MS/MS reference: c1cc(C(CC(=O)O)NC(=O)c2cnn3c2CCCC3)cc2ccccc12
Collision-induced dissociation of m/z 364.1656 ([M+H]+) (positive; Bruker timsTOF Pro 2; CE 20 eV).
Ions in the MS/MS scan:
# m/z	Rel. Int.	ion
149.071	1.00	C8H9N2O+
166.098	0.94	C8H12N3O+
199.076	0.21	C13H11O2+
157.065	0.20
364.166	0.14	C21H22N3O3+
304.145	0.04	C19H18N3O+
Ion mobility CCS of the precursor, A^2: 193.2
